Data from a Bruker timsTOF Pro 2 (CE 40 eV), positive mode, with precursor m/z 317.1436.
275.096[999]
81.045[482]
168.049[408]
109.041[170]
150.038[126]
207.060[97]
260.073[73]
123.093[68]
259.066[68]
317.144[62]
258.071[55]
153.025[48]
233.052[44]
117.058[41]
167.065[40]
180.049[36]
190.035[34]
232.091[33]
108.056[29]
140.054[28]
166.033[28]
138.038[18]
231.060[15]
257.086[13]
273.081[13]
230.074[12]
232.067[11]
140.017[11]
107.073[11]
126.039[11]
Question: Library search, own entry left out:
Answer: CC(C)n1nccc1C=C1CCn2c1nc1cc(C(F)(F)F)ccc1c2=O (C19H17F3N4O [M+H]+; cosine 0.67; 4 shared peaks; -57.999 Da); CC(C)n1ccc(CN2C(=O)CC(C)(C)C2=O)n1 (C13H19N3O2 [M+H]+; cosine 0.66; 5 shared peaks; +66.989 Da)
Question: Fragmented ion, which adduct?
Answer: [M+H]+
Question: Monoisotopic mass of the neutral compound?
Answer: 316.1358
Question: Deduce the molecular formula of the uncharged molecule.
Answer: C16H20N4OS
Question: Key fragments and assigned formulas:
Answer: 275.096 C13H15N4OS+; 260.073 C12H12N4OS+; 207.060 C10H11N2OS+; 123.093 C7H11N2+; 81.045 C4H5N2+
Question: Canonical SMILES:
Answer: c1(Cc2nc3scc(C(C)C)c3c(=O)[nH]2)ccn(C(C)C)n1
